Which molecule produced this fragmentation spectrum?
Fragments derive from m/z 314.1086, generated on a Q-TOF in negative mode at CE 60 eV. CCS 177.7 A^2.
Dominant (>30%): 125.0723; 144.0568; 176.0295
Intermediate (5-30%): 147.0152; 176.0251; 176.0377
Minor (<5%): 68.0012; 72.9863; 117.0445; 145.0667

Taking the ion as [M-H]-, the neutral mass is 314.1086 + 1.0073 = 315.1159 Da.
Got 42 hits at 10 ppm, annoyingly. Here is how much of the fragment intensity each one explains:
C15H17N5OS +1.6 ppm, 100%
C12H18FN5O2S -2.1 ppm, 98%
C13H22N3O2PS -3.7 ppm, 98%
Tied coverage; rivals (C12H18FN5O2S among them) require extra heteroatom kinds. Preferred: C15H17N5OS, +1.6 ppm, RDBE 10.
Reading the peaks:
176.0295 C8H6N3S-, loss of C7H10N2O
144.0568 C8H6N3-, loss of C7H10N2OS
125.0723 C6H9N2O-, loss of C9H7N3S
Bond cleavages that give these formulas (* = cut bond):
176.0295 *Sc1nnc(-c2ccccc2)[nH]1
144.0568 *c1nnc(-c2ccccc2)[nH]1
125.0723 *c1noc(CC(C)C)n1
Conclusion: 5-(2-methylpropyl)-3-{[(5-phenyl-4H-1,2,4-triazol-3-yl)sulfanyl]methyl}-1,2,4-oxadiazole, C15H17N5OS, CC(C)Cc1nc(CSc2nnc(-c3ccccc3)[nH]2)no1.
